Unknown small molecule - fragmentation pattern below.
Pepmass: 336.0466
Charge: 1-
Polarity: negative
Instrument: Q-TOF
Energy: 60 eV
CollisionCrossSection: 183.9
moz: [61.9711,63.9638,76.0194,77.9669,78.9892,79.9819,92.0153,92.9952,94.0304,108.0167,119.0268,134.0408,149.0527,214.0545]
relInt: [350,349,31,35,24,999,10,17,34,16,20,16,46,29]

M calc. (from [M-H]-): 336.0466 + 1.0073 = 337.0539 Da
Mass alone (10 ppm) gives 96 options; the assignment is C14H12FN3O4S, error +1.8 ppm, RDBE 10.
Subformula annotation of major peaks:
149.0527 C8H6FN2-, loss of C6H5NO4S
79.9819 H2NO2S-, loss of C14H9FN2O2
77.9669 NO2S-, loss of C14H11FN2O2
63.9638 O2S-, loss of C14H11FN3O2
61.9711 NOS-, loss of C14H11FN2O3
Annotation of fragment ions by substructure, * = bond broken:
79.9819 *S(N)(=O)=O
77.9669 *S(N)(=O)=O
Candidate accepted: Cc1ccc(-c2noc(-c3cc(S(N)(=O)=O)c(C)o3)n2)cc1F, C14H12FN3O4S.
